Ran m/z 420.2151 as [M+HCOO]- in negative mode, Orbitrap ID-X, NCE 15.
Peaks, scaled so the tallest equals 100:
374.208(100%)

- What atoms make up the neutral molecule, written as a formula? C21H25N7
- Annotate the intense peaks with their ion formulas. 374.208 C21H24N7-
- Proposed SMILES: Cc1cc(Nc2cc(N3CCN(C)CC3)nc(C=Cc3ccccc3)n2)n[nH]1
